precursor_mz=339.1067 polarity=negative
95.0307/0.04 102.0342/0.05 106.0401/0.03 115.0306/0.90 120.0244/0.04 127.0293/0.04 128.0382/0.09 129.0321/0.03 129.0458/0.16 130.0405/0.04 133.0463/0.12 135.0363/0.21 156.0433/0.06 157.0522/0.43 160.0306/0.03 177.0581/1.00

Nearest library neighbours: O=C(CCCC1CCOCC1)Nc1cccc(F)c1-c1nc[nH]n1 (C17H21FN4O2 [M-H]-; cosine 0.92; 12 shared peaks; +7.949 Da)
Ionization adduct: [M-H]-
Identify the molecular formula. C18H14F2N4O
Write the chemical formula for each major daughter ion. 177.0581 C8H6FN4-, 157.0522 C8H5N4-, 133.0463 C9H6F-, 129.0458 C8H5N2-, 128.0382 C8H4N2-
Annotated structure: c1(-c2nc[nH]n2)c(F)cccc1NC(=O)C1CC1c1ccc(F)cc1
Substance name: (1R,2R)-N-[3-fluoro-2-(1H-1,2,4-triazol-3-yl)phenyl]-2-(4-fluorophenyl)cyclopropane-1-carboxamide
Instrument: Bruker timsTOF Pro 2
Collision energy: 60 eV
Collision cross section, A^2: 178.4
